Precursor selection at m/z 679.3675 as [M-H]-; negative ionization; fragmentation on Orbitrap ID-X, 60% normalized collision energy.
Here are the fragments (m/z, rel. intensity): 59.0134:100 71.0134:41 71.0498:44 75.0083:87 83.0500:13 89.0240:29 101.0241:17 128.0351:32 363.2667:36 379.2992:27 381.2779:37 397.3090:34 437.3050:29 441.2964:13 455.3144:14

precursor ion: C36H55O12-
formula: C36H56O12
rdbe: 9
np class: Terpenoids; Triterpenoids
smiles: C1C(O)C(O)C(C)(C(=O)O)C2CCC3(C)C(CC=C4C5C(C(=O)OC6OC(CO)C(O)C(O)C6O)(CCC(C)C5(C)O)CCC43C)C12C
name: Suavissimoside R1
